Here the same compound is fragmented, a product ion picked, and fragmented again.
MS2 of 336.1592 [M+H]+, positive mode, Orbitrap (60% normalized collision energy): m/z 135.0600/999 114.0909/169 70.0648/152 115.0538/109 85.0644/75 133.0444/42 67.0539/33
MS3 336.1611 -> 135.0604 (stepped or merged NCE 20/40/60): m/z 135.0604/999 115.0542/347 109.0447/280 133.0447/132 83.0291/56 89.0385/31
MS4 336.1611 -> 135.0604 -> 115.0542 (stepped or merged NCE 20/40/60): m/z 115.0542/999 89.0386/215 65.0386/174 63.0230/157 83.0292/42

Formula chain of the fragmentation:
C18H23FNO4+ -(C9H15NO4)-> C9H8F+ -(FH)-> C9H7+
formula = C18H22FNO4
smiles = O=C(O)CCN(CC1CCCO1)C(=O)C1CCc2cc(F)ccc21
